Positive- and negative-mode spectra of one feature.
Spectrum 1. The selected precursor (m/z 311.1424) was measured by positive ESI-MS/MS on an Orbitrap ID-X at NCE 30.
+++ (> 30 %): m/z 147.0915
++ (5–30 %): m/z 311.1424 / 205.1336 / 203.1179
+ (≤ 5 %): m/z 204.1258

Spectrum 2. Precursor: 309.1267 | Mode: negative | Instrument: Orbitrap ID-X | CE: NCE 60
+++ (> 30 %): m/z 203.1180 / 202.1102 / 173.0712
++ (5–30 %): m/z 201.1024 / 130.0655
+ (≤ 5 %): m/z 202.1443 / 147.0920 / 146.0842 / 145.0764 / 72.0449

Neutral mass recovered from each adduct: 310.1351 from 311.1424 as [M+H]+; 310.1340 from 309.1267 as [M-H]-.
{"formula": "C15H22N2O3S", "fragments": "from the [M+H]+ precursor, 205.1336 C12H17N2O+; 204.1258 C12H16N2O+; 203.1179 C12H15N2O+; 147.0915 C9H11N2+", "smiles": "C(=O)(CC)N1CCCc2cc(NS(=O)(=O)C(C)C)ccc21"}
